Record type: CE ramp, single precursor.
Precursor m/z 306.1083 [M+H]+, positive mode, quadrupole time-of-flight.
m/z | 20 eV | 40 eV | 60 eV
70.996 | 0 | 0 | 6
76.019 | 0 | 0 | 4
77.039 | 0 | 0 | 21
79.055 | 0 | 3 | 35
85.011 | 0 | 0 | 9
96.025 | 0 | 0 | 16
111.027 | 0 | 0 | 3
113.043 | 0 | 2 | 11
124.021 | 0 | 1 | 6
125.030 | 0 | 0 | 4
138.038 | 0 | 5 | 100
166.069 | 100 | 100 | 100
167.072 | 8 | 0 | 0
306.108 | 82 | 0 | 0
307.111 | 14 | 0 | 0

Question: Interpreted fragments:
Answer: 138.038 C7H8NS+; 96.025 C5H3FN+
Question: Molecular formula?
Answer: C15H16FN3OS
Question: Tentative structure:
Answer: O=C(NCCc1nc2c(s1)CCCC2)c1cncc(F)c1
Question: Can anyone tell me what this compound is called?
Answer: 5-fluoro-N-[2-(4,5,6,7-tetrahydro-1,3-benzothiazol-2-yl)ethyl]pyridine-3-carboxamide
